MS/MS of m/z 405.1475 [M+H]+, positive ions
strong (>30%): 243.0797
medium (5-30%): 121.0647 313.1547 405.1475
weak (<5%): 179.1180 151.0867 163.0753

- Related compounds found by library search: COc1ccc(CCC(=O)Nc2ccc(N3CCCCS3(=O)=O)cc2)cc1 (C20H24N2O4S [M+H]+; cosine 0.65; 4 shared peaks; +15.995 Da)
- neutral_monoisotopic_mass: 404.1406
- From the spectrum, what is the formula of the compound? C20H24N2O5S
- Write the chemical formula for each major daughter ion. 313.1547 C18H21N2O3+; 243.0797 C10H15N2O3S+; 121.0647 C8H9O+
- Elucidated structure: COc1ccc(CCC(=O)Nc2cc(N3CCCS3(=O)=O)ccc2OC)cc1
- Which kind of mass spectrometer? Orbitrap ID-X
- Energy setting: NCE 20
